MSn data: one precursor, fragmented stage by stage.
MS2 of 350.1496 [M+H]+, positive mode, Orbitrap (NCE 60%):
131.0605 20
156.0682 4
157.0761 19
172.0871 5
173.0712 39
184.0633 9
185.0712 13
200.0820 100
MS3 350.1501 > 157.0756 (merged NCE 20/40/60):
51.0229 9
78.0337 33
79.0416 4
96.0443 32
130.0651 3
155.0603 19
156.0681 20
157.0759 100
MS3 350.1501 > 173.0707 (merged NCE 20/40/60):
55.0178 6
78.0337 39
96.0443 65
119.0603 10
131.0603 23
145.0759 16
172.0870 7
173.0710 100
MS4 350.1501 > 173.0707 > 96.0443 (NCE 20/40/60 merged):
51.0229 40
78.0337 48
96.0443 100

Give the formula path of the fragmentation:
C20H20N3O3+ -(C10H11NO3)-> C10H9N2+
C20H20N3O3+ -(C10H11NO2)-> C10H9N2O+ -(C5H3N)-> C5H6NO+
Based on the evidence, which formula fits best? C20H19N3O3. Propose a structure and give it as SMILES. CC(Oc1ccccc1)C(=O)N1CCc2nc3ccccn3c(=O)c2C1.
